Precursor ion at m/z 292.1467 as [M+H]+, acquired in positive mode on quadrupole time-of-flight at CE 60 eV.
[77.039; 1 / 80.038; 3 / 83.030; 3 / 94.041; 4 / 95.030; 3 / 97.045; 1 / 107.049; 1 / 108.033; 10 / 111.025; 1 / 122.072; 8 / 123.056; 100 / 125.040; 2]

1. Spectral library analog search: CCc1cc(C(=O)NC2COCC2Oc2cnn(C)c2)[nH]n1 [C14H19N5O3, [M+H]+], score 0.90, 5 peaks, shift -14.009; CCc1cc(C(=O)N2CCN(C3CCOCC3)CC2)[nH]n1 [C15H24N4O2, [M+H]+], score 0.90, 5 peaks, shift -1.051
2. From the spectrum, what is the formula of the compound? C15H18FN3O2
3. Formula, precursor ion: C15H19FN3O2+
4. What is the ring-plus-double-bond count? 8
5. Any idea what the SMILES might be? c1cc(F)ccc1OCC(C)NC(=O)c1cc(CC)n[nH]1
6. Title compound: 3-ethyl-N-[1-(4-fluorophenoxy)propan-2-yl]-1H-pyrazole-5-carboxamide
